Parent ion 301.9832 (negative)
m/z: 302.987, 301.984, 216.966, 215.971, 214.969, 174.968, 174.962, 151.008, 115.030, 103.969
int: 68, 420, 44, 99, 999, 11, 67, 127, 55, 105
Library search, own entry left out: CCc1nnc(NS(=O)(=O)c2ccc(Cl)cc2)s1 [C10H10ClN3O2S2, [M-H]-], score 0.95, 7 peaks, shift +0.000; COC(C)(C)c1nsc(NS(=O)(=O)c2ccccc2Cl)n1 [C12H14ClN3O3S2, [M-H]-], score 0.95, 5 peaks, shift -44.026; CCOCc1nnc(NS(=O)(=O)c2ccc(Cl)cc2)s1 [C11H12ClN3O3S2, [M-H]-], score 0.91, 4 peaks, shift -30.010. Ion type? [M-H]-. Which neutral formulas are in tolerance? C10H10ClN3O2S2 (+0.6 ppm), C10H2ClN7O3 (-1.0 ppm), C7H2F5N3O5 (-3.3 ppm), C11H11ClNO3PS (+6.3 ppm), C14H6ClNO5 (-9.8 ppm); 56 CHNOPSFCl formulas within 10 ppm. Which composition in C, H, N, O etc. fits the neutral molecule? C10H10ClN3O2S2. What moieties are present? sulfonamide; benzene ring; aryl chloride. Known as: 2-chloro-N-(5-ethyl-1,3,4-thiadiazol-2-yl)benzene-1-sulfonamide. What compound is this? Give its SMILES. CCc1nnc(NS(=O)(=O)c2ccccc2Cl)s1. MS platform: Bruker timsTOF Pro 2. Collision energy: stepped 20/40/60 eV. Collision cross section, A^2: 162.2.
